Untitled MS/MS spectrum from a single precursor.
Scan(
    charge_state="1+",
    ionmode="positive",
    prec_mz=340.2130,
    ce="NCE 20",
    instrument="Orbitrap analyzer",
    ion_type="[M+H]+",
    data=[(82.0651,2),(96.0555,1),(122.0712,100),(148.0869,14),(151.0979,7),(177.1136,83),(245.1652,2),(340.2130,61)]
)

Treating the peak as [M+H]+ leaves a neutral of 340.2130 - 1.0073 = 339.2057 Da.
Q: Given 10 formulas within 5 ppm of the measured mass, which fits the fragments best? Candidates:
C19H25N5O -0.6 ppm, 100%
C19H33NS2 +0.8 ppm, 1%
C14H25F4N5 +3.3 ppm, 2%
C18H29NO5 +3.4 ppm, 1%
C16H26FN5O2 -3.9 ppm, 100%
Result: C19H25N5O (-0.6 ppm, RDBE 10). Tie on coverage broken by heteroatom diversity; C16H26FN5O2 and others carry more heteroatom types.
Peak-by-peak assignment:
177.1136 C9H13N4+, loss of C10H13NO
151.0979 C7H11N4+, loss of C12H15NO
148.0869 C8H10N3+, loss of C11H16N2O
122.0712 C6H8N3+, loss of C13H18N2O
Fragment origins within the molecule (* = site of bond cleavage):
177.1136 *CN1CCN(c2cccnn2)CC1
148.0869 *CCN(CC*)c1cccnn1
The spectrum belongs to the C19H25N5O compound Cc1cc(C)c(NC(=O)CN2CCN(c3cccnn3)CC2)c(C)c1.
